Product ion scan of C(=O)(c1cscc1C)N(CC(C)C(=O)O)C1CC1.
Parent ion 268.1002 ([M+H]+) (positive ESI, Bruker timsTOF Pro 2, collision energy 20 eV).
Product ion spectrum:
**intense (over 30%)** 125.006 [C6H5OS+]
**moderate (5 to 30%)** 70.065 [C4H8N+] 126.091 [C7H12NO+]
**faint (up to 5%)** 250.089 [C13H16NO2S+]
CCS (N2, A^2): 154.8
